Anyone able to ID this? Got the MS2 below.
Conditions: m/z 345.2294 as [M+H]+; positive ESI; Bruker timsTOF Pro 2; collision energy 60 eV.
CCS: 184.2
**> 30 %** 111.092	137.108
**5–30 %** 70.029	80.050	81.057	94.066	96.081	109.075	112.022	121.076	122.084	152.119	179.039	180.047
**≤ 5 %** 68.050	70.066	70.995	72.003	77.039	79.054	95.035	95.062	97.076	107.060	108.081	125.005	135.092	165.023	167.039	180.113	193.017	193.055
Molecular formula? C19H28N4O2
Assigned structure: Cc1cccc(OC(C)CNC(=O)NC(C)c2c(C)nn(C)c2C)c1
